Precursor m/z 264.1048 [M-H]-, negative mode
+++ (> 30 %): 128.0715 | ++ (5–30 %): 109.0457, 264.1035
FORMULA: C14H16FNO3
SMILES: CC1(C(=O)O)CCN(C(=O)Cc2cccc(F)c2)C1
INSTRUMENT: Bruker timsTOF Pro 2
COLLISION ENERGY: 20/40/60 eV combined
CCS: 175.6
